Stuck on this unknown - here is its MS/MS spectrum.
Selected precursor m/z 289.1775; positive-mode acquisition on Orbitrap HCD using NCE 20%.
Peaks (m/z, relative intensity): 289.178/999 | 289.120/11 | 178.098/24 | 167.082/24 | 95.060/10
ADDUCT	[M+H]+
FORMULA	C14H20N6O
SMILES	COc1nc(C)cc(N2CCC(c3nncn3C)CC2)n1
